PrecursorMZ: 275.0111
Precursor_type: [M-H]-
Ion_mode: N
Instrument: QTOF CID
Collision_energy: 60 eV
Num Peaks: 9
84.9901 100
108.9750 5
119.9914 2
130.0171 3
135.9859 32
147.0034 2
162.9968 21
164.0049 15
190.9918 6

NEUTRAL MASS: 276.0180
PRECURSOR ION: C10H6F3N2O2S-
FORMULA: C10H7F3N2O2S
GROUPS: amide, benzene ring, thiazole, trifluoromethyl
SMILES: CC(=O)Nc1nc2ccc(OC(F)(F)F)cc2s1
